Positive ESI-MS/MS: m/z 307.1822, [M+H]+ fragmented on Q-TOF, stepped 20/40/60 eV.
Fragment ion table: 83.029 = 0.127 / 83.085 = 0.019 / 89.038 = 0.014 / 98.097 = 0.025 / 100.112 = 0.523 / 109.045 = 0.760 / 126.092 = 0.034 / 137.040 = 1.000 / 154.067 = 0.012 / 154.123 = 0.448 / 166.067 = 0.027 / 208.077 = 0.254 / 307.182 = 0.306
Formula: C17H23FN2O2
Smiles: Cc1ccc(F)cc1C(=O)NCCC(=O)N1CCCCCC1
